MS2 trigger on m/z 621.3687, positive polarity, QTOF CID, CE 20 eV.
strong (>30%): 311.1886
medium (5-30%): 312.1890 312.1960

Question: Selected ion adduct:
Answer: [2M+H]+
Question: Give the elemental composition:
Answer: C18H22N4O
Question: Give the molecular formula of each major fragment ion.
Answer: 311.1886 C18H23N4O+
